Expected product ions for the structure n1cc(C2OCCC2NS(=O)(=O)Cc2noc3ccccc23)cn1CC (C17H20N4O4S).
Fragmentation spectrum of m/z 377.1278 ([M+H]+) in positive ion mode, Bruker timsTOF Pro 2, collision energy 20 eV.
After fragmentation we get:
| m/z | rel. int. | ion |
|---|---|---|
| 377.1275 | 12 | C17H21N4O4S+ |
| 295.1552 | 20 |  |
| 217.0979 | 18 |  |
| 200.0713 | 14 |  |
| 181.1218 | 100 |  |
| 165.1030 | 9 | C9H13N2O+ |
| 163.1110 | 18 |  |
| 162.1035 | 6 | C9H12N3+ |
